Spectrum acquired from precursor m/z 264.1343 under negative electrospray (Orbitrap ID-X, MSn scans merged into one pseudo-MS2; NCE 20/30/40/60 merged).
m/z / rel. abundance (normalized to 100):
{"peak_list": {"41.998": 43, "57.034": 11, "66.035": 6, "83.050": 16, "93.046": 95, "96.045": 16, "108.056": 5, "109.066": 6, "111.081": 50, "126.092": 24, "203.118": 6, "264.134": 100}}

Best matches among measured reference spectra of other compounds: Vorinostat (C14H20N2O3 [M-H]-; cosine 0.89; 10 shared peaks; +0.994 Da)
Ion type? [M-H]-
Mass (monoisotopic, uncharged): 265.1426
Possible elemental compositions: C7H20N7O2P (-0.1 ppm), C8H20ClN7O (-0.8 ppm), C13H22ClF2N (+2.6 ppm), C11H21F2N3S (-3.2 ppm), C13H19N3O3 (-4.0 ppm)
Formula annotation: C13H19N3O3
Which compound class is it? Pyridines and derivatives
Can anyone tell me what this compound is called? pyroxamide
Which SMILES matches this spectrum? O=C(CCCCCCC(=O)Nc1cccnc1)NO
